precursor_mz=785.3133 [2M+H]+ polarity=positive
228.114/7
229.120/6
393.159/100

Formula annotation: C18H24N4O4S. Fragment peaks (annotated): 393.159 C18H25N4O4S+, 228.114 C13H14N3O+. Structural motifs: sulfone, methoxy, urea, benzene ring, pyrazole. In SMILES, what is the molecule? COC1CS(=O)(=O)CC1NC(=O)Nc1cnn(-c2ccccc2)c1C(C)C. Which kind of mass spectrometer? Bruker timsTOF Pro 2. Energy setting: 40 eV. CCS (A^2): 271.1.
